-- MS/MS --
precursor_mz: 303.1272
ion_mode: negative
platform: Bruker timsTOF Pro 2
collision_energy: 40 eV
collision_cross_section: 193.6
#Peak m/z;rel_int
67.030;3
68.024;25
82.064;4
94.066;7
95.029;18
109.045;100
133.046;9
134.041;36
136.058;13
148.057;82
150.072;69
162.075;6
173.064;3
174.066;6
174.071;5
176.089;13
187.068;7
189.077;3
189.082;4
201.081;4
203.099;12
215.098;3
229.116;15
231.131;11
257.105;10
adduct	[M-H]-
neutral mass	304.1336
formula	C15H17FN4O2
precursor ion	C15H16FN4O2-
fragments	176.089 C11H11FN-; 150.072 C9H9FN-; 148.057 C9H7FN-; 136.058 C8H7FN-; 134.041 C8H5FN-; 109.045 C7H6F-; 95.029 C6H4F-; 68.024 C2H2N3-
smiles	O=C(O)C(c1ccc(F)cc1)N1CCCC(n2ccnn2)C1
name	2-(4-fluorophenyl)-2-[3-(1H-1,2,3-triazol-1-yl)piperidin-1-yl]acetic acid
